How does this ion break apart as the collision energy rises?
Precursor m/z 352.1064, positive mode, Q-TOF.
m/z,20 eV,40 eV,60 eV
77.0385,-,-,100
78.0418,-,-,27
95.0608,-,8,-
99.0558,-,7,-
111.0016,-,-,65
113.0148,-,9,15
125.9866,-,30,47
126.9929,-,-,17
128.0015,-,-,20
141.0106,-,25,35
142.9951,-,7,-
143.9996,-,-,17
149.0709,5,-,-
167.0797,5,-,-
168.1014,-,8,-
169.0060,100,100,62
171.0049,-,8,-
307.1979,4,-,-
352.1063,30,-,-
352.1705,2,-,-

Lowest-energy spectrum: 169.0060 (C8H6ClO2+) on top. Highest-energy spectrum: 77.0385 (C6H5+) on top.
Which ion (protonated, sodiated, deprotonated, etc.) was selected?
[M+H]+
Which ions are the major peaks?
169.0060 C8H6ClO2+, 141.0106 C7H6ClO+, 113.0148 C6H6Cl+, 77.0385 C6H5+
Identify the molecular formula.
C16H18ClN3O4
Name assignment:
4-chloro-3-methoxy-N-[(3S,4S)-4-[(1-methyl-1H-pyrazol-4-yl)oxy]oxolan-3-yl]benzamide
Structure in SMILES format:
O1CC(NC(=O)c2ccc(Cl)c(OC)c2)C(Oc2cnn(C)c2)C1
